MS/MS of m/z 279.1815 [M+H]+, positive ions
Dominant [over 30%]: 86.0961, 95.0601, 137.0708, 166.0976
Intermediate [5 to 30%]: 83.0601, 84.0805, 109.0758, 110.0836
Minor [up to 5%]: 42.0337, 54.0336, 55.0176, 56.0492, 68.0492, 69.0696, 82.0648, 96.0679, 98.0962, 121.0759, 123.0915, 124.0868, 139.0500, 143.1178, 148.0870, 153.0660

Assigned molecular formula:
C14H22N4O2
Assign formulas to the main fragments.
166.0976 C8H12N3O+; 137.0708 C7H9N2O+; 110.0836 C6H10N2+; 109.0758 C6H9N2+; 95.0601 C5H7N2+; 86.0961 C5H12N+; 84.0805 C5H10N+; 83.0601 C4H7N2+
functional_groups:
amide; piperidine; imidazole
Can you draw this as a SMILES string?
C1CCCCN1C(=O)CNC(=O)CCc1cncn1C
Instrument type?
Orbitrap ID-X
Energy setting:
NCE 60
